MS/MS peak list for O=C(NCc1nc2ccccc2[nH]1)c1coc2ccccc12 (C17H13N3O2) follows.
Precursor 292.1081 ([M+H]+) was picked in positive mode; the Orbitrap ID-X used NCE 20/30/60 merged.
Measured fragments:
# m/z,intensità,assegnazione
89.0382,0.174,C7H5+
104.0491,0.051,
117.0331,0.056,C8H5O+
131.0601,0.549,C8H7N2+
145.0281,1.000,C9H5O2+
292.1083,0.384,C17H14N3O2+
